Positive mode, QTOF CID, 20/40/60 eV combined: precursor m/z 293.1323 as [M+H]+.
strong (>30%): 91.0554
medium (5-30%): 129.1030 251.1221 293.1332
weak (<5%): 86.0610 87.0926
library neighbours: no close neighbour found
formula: C15H20N2O2S
precursor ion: C15H21N2O2S+
fragments: 251.1221 C13H19N2OS+; 129.1030 C6H13N2O+; 91.0554 C7H7+
diagnostic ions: 91.0554 = benzyl/tropylium
rdbe: 7
smiles: CC(=O)N1CCN(C(=O)CSCc2ccccc2)CC1
name: 1-(4-acetylpiperazin-1-yl)-2-(benzylsulfanyl)ethan-1-one
